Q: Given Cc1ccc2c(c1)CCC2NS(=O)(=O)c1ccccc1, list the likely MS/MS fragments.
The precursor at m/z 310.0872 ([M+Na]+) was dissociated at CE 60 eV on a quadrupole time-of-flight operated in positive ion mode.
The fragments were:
+++ [> 30 %]: [91.054 [C7H7+], 115.054 [C9H7+], 116.062 [C9H8+], 121.066, 131.085 [C10H11+]]
++ [5–30 %]: [70.067, 115.056, 129.071]
+ [≤ 5 %]: [77.038 [C6H5+], 105.033, 106.042]
